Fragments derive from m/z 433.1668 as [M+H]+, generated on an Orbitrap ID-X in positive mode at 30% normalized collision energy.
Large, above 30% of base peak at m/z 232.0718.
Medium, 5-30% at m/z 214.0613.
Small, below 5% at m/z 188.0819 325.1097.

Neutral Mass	432.1598
Precursor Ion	C24H22FN4O3+
Fragments	214.0613 C11H8N3O2+
Formula	C24H21FN4O3
Rdbe	16
Groups	amide, ketone, methoxy, benzene ring, pyrazole, aryl fluoride
Smiles	COc1ccc(C2C3=C(CCCC3=O)Nc3c(C(=O)Nc4ccc(F)cc4)cnn32)cc1
Name	N-(4-FLUOROPHENYL)-9-(4-METHOXYPHENYL)-8-OXO-4H,5H,6H,7H,8H,9H-PYRAZOLO[3,2-B]QUINAZOLINE-3-CARBOXAMIDE
